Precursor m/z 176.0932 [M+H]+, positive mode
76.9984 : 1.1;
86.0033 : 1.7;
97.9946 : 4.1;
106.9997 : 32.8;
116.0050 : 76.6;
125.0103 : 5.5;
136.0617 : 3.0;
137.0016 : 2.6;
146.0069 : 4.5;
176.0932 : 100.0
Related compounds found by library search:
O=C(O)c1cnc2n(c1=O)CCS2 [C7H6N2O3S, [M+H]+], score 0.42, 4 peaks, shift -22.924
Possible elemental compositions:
C8H9N5 (+0.7 ppm)
Give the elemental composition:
C8H9N5
Notable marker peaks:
136.0617 = protonated adenine
Resolved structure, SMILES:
CC=Cn1cnc2c(N)ncnc21
Proper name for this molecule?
(Z)-9-Propenyladenine
Instrument:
Orbitrap ID-X
Energy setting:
NCE 20%
